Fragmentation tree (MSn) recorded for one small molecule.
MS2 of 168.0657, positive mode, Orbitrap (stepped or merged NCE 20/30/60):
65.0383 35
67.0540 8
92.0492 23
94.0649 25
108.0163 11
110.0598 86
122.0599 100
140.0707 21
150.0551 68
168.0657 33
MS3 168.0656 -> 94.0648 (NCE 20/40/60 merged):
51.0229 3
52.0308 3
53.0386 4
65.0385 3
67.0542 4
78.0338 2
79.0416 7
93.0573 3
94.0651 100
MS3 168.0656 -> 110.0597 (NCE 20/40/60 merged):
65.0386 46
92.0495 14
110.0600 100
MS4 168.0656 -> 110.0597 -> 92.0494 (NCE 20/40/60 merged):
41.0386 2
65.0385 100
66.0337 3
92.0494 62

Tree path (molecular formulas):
C8H10NO3+ -(C2H2O3)-> C6H8N+
C8H10NO3+ -(C2H2O2)-> C6H8NO+ -(H2O)-> C6H6N+
- Anyone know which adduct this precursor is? [M+H]+
- Neutral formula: C8H9NO3
- Tentative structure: Cc1cccn(CC(=O)O)c1=O
